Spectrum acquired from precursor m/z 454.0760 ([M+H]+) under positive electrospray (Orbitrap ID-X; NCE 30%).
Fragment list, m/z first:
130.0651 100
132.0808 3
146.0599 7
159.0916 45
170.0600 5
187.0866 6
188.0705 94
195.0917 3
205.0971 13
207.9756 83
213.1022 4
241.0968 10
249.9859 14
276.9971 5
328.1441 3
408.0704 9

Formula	C22H20BrN3O3
Groups	carboxylic acid, amide, benzene ring, indole, aryl bromide
Smiles	O=C(CCn1ccc2c(Br)cccc21)NC(Cc1c[nH]c2ccccc12)C(=O)O
